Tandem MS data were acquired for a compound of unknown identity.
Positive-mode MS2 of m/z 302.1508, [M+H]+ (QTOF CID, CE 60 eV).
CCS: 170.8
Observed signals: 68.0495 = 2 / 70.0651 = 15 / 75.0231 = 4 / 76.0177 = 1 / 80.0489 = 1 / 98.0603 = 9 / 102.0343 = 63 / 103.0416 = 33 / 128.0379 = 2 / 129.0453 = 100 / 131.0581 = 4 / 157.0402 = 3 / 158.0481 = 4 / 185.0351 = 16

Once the [M+H]+ adduct is accounted for, M = 302.1508 - 1.0073 = 301.1435 Da.
30 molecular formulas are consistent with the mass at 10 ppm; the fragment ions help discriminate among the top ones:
C16H19N3O3 +2.9 ppm, 86%
C14H16FN7 -5.3 ppm, 84%
C9H16FN9O2 +8.1 ppm, 57%
Fragments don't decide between C16H19N3O3 and C14H16FN7 here. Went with C16H19N3O3 (+2.9 ppm, RDBE 9).
Can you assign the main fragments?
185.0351 C10H5N2O2+, loss of C6H15NO
158.0481 C9H6N2O+, loss of C7H14NO2
129.0453 C8H5N2+, loss of C8H15NO3
98.0603 C5H8NO+, loss of C11H12N2O2
70.0651 C4H8N+, loss of C12H12N2O3
Give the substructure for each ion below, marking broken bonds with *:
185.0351 *C(=O)Nc1c(C(*)=O)[nH]c2ccccc12
129.0453 *Nc1c(*)[nH]c2ccccc12
98.0603 *C(=O)N(C)CC=C
70.0651 *N(C)CC=C
In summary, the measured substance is C=CCN(C)C(=O)Nc1c(C(=O)OCC)[nH]c2ccccc12, of composition C16H19N3O3.
